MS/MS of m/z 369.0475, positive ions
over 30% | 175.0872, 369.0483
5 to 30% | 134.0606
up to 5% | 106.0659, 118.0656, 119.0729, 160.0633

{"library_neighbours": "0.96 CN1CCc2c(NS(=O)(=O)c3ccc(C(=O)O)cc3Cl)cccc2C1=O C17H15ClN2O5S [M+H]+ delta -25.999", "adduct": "[M+H]+", "candidate_formulas": "C15H6F2N8S (-0.5 ppm), C16H14ClFN2O3S (+1.2 ppm), C8H12F4N4O6S (-3.1 ppm), C13H18ClO8P (-7.0 ppm), C13H18ClFN2O3S2 (-7.9 ppm); 182 CHNOPSFCl formulas within 10 ppm", "formula": "C16H14ClFN2O3S", "precursor_ion": "C16H15ClFN2O3S+", "groups": "lactam, aniline nitrogen, sulfonamide, benzene ring, aryl fluoride, aryl chloride", "smiles": "CN1CCc2c(NS(=O)(=O)c3cc(F)ccc3Cl)cccc2C1=O", "instrument": "Bruker timsTOF Pro 2", "collision_energy": "stepped 20/40/60 eV", "ccs": "178.6"}
